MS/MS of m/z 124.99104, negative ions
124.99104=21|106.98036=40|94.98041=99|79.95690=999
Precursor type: [M-H]-. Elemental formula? C2H6O4S. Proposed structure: O=S(=O)(O)CCO. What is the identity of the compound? Isethionic acid. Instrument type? Orbitrap ID-X. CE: 45% (normalized).
